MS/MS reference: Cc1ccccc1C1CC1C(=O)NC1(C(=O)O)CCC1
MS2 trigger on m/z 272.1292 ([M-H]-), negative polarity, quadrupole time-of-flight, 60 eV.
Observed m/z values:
data = {86.025: (3, "C3H4NO2-"), 96.045: (10, "C5H6NO-"), 114.058: (7, "C5H8NO2-"), 115.056: (100, "C9H7-"), 129.072: (36, "C10H9-"), 143.049: (4, "C10H7O-"), 156.080: 6, 157.065: (39, "C11H9O-")}
CCS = 173.5
